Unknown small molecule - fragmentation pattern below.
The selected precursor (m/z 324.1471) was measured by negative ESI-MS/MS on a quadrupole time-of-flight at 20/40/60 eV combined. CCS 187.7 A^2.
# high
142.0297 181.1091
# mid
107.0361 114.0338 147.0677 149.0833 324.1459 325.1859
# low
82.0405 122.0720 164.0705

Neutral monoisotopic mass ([M-H]-): 324.1471 + 1.0073 = 325.1544 Da
Taking C17H19N5O2 from the 31 candidates at 10 ppm (+1.5 ppm error, RDBE 11).
Breaking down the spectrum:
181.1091 C8H13N4O-, loss of C9H5NO
149.0833 C7H9N4-, loss of C10H9NO2
147.0677 C7H7N4-, loss of C10H11NO2
142.0297 C9H4NO-, loss of C8H14N4O
114.0338 C8H4N-, loss of C9H14N4O2
107.0361 C4H3N4-, loss of C13H15NO2
Annotation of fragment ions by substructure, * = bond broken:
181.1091 *N1CC(OC)CC1c1nc(C)n[nH]1
149.0833 *C1CC(c2nc(C)n[nH]2)N(*)C1
147.0677 *C1CC(c2nc(C)n[nH]2)N(*)C1
142.0297 *C(=O)Cc1ccc(C#N)cc1
Structure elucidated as COC1CC(c2nc(C)n[nH]2)N(C(=O)Cc2ccc(C#N)cc2)C1; its formula is C17H19N5O2.
